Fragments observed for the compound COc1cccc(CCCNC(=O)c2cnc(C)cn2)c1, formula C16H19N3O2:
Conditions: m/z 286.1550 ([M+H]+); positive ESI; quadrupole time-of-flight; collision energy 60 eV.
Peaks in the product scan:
strong (>30%): 121.065 93.045 91.055
medium (5-30%): 115.055 106.042 95.061 94.053 78.047 77.040 66.035
weak (<5%): 182.084 119.050 109.075 94.041 76.032 65.040
CCS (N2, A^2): 161.8
